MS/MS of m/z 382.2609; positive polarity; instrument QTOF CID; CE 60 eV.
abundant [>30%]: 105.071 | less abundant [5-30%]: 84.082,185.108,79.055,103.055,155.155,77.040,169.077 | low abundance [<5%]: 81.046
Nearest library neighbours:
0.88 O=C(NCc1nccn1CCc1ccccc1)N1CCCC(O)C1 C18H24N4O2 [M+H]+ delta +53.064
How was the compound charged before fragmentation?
[M+H]+
Write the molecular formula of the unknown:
C22H31N5O
Which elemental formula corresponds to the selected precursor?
C22H32N5O+
Can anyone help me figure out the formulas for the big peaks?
185.108 C12H13N2+; 105.071 C8H9+; 103.055 C8H7+; 84.082 C5H10N+; 79.055 C6H7+
Best-matching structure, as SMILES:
C(NC(=O)N1CCC(CN2CCCC2)C1)c1nccn1CCc1ccccc1
